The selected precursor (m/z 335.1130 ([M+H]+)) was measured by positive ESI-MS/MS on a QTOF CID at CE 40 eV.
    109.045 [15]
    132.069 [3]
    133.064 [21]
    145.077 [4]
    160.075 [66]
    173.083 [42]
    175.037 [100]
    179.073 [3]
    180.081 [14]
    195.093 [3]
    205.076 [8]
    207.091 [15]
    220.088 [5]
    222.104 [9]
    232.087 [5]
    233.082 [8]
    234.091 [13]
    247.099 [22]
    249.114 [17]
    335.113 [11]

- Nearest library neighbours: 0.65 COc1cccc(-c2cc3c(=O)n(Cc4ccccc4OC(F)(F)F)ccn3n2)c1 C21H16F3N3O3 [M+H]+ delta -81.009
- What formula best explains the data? C16H13F3N4O
- Identify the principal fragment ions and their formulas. 249.114 C15H13N4+; 232.087 C15H10N3+; 180.081 C13H10N+; 175.037 C8H6F3O+
- Functional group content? aniline nitrogen; benzene ring; trifluoromethyl
- Give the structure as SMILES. FC(F)(F)Oc1cccc(CNc2cccc(-c3nnc[nH]3)c2)c1
- What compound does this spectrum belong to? 3-(4H-1,2,4-triazol-3-yl)-N-{[3-(trifluoromethoxy)phenyl]methyl}aniline
